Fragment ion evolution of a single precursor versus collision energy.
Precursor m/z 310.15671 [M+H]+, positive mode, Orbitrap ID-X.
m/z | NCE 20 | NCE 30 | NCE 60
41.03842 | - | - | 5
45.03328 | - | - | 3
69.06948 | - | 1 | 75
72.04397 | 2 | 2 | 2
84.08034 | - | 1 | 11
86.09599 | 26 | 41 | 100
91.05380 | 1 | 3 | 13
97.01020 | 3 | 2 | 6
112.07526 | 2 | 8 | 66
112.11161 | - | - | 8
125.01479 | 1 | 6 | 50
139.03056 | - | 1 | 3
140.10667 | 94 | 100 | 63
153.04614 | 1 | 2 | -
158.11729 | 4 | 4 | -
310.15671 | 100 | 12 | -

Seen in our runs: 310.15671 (C17H25ClNO2+) tops the low-energy scan, 86.09599 (C5H12N+) tops the high-energy scan.
{"fragments": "140.10667 C8H14NO+, 125.01479 C7H6Cl+, 112.07526 C6H10NO+, 91.05380 C7H7+, 86.09599 C5H12N+, 84.08034 C5H10N+, 69.06948 C5H9+", "formula": "C17H24ClNO2", "smiles": "O=C(CCOCCCc1ccc(Cl)cc1)N1CCCCC1"}
